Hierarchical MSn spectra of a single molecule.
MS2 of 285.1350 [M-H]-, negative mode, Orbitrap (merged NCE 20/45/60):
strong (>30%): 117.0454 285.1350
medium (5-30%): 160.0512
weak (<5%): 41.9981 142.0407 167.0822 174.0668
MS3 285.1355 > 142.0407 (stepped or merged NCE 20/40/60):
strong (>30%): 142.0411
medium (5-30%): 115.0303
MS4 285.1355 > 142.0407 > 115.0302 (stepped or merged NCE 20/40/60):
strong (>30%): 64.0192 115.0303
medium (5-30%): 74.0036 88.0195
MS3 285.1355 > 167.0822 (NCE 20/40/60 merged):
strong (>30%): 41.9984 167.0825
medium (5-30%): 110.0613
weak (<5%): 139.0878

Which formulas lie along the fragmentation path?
C15H17N4O2- -(C7H13NO2)-> C8H4N3- -(CHN)-> C7H3N2-
C15H17N4O2- -(C7H6N2)-> C8H11N2O2-
What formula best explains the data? C15H18N4O2
Which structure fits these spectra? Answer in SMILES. CNC(=O)C1CCCC1NC(=O)c1ccc2[nH]ccc2n1
